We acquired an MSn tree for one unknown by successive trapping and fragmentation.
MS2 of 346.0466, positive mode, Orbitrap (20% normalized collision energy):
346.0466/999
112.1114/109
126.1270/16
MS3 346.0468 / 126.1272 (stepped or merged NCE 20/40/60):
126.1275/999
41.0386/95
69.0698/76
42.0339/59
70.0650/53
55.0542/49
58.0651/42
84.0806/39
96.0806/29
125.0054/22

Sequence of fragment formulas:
C14H21BrNO2S+, minus C6H5BrO2S gives C8H16N+
- Which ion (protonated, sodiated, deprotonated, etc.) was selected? [M+H]+
- What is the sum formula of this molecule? C14H20BrNO2S
- Structural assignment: CC(CS(=O)(=O)c1ccc(Br)cc1)N1CCCCC1
